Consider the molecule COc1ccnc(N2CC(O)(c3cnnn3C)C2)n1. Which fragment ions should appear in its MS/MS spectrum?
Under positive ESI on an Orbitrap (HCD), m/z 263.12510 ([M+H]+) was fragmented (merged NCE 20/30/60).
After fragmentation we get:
42.03373 <20>(C2H4N+) 69.04444 <26>(C3H5N2+) 70.02847 <19>(C3H4NO+) 70.06488 <31> 80.04920 <22> 82.06485 <30> 109.03935 <75>(C5H5N2O+) 110.05979 <41> 126.06593 <32>(C5H8N3O+) 127.04990 <25> 138.06594 <61>(C6H8N3O+) 152.08151 <43>(C7H10N3O+) 176.08170 <95> 180.07657 <37>(C8H10N3O2+) 204.07651 <33> 263.12473 <100>(C11H15N6O2+)
